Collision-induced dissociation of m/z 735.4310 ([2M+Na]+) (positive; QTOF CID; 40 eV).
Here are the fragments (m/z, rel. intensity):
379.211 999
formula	C20H28N4O2
precursor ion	C40H56N8NaO4+
fragments	379.211 C20H28N4NaO2+
